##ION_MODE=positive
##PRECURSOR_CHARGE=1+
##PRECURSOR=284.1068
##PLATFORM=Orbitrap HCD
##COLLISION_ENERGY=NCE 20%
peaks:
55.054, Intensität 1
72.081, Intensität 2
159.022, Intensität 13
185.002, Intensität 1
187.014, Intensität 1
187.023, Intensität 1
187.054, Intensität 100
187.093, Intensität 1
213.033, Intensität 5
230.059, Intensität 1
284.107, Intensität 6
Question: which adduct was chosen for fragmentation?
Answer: [M+H]+
Question: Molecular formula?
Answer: C12H17N3O3S
Question: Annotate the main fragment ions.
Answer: 213.033 C8H9N2O3S+, 187.054 C7H11N2O2S+, 159.022 C5H7N2O2S+
Question: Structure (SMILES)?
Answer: CCOC(=O)c1sc(NC(=O)NCC2CC2)nc1C
